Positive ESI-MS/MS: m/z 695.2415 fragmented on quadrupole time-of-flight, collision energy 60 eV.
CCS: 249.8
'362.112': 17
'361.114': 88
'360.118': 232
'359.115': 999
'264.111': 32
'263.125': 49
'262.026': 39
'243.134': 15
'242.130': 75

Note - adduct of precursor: [2M+Na]+
neutral_monoisotopic_mass: 336.1256
What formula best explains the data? C15H20N4O3S
Q: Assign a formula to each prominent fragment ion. 264.111 C14H15N3NaO+
What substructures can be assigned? amide; sulfonamide; benzene ring; piperidine; pyrazole
Exam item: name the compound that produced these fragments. N-{[1-(1H-indazole-3-carbonyl)piperidin-2-yl]methyl}methanesulfonamide
Candidate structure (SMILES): CS(=O)(=O)NCC1CCCCN1C(=O)c1n[nH]c2ccccc12
